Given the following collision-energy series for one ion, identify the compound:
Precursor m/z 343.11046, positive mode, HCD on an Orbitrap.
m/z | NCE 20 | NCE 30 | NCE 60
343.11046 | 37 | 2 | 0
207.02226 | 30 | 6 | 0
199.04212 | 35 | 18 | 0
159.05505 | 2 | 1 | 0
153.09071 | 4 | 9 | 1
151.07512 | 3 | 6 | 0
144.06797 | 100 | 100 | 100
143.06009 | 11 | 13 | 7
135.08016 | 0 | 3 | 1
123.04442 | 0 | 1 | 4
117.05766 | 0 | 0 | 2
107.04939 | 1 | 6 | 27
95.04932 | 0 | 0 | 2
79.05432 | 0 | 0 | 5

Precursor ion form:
[M+H]+
Give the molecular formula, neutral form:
C18H18N2O3S
Identify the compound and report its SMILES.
CCOc1cc(C)ccc1S(=O)(=O)Nc1cccc2cccnc12
